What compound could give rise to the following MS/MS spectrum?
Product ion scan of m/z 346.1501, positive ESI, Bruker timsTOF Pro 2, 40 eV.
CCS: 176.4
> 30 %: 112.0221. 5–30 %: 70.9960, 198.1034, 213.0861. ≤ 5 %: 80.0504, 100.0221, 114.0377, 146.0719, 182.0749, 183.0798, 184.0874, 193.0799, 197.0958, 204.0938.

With [M+H]+ as the ion type, we get M = 346.1501 - 1.0073 = 345.1428.
10 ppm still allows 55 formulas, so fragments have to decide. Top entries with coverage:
C17H20FN5S +1.4 ppm, 100%
C14H21F2N5OS -1.9 ppm, 96%
C14H18F3N5O2 +4.5 ppm, 96%
The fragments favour C17H20FN5S (+1.4 ppm; RDBE 10).
My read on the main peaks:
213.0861 C10H14FN2S+, loss of C7H7N3
204.0938 C11H11FN3+, loss of C6H10N2S
198.1034 C12H12N3+, loss of C5H9FN2S
183.0798 C11H9N3+, loss of C6H12FN2S
146.0719 C8H8N3+, loss of C9H13FN2S
112.0221 C5H6NS+, loss of C12H15FN4
Record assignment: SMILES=Cc1nc(CN2CC(F)CC2CN(C)c2ncccc2C#N)cs1; formula=C17H20FN5S
